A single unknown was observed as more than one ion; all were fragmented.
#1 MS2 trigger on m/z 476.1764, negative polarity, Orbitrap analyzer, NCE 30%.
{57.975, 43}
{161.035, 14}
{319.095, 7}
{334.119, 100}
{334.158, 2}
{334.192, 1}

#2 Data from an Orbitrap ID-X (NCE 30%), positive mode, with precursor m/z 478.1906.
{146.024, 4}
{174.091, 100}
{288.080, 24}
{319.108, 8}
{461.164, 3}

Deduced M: 477.1837 from 476.1764 as [M-H]-, 477.1833 from 478.1906 as [M+H]+.
{"formula": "C25H27N5O3S", "fragments": "from the [M-H]- precursor, 334.119 C19H16N3O3-, 319.095 C18H13N3O3-", "smiles": "COc1ccc2[nH]cc(CCNC(=O)c3cccc(NC(=O)c4nnc(CC(C)C)s4)c3)c2c1", "name": "N-(3-{[2-(5-METHOXY-1H-INDOL-3-YL)ETHYL]CARBAMOYL}PHENYL)-5-(2-METHYLPROPYL)-1,3,4-THIADIAZOLE-2-CARBOXAMIDE"}
